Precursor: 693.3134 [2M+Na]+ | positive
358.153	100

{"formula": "C20H21N3O2", "rdbe": "12", "instrument": "Bruker timsTOF Pro 2", "collision_energy": "40 eV", "ccs": "261.6"}
